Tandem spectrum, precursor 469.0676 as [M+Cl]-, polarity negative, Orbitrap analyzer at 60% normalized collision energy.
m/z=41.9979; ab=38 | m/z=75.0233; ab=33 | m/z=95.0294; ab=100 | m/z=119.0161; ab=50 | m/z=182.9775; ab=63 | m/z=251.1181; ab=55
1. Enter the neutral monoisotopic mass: 434.0982
2. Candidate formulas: C17H23FN2O6S2 (+0.1 ppm), C15H23ClF3N2O5P (-0.7 ppm), C13H11F5N10O2 (-1.1 ppm), C15H15ClN10O4 (+3.6 ppm), C12H19ClN10O4S (-4.1 ppm); 156 CHNOPSFCl formulas within 5 ppm
3. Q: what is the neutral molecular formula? C17H23FN2O6S2
4. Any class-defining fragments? 41.9979 = cyanate
5. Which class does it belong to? Benzene and substituted derivatives / Benzoic acids and derivatives
6. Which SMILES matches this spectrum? C1(S(=O)(=O)c2ccc(F)c(C(=O)NCCN3CCOCC3)c2)CCS(=O)(=O)C1
